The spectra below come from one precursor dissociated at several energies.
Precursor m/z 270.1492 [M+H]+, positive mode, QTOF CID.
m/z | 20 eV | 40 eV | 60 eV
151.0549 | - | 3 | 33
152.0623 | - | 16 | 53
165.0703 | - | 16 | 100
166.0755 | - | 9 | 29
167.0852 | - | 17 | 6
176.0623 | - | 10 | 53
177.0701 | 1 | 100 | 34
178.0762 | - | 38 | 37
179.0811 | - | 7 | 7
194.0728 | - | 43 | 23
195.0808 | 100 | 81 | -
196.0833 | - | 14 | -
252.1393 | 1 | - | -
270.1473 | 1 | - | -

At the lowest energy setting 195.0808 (C14H11O+) is the base peak; at the highest, 165.0703 (C13H9+) is.
Fragments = 195.0808 C14H11O+; 194.0728 C14H10O+; 177.0701 C14H9+; 176.0623 C14H8+; 167.0852 C13H11+; 165.0703 C13H9+
Formula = C17H19NO2
Name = 2-benzyl-N-(2-hydroxypropyl)benzamide
Smiles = CC(O)CNC(=O)c1ccccc1Cc1ccccc1
